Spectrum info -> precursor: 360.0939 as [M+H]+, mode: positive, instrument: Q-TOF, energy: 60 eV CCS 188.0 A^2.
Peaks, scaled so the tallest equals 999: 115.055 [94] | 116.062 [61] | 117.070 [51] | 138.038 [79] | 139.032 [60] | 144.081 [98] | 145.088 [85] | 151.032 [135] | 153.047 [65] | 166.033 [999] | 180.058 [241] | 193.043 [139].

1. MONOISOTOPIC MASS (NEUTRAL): 359.0859
2. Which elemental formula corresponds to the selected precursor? C18H19ClN3OS+
3. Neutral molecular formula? C18H18ClN3OS
4. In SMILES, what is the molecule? Cc1sc2nc(CN3CCc4cc(Cl)ccc4C3)[nH]c(=O)c2c1C
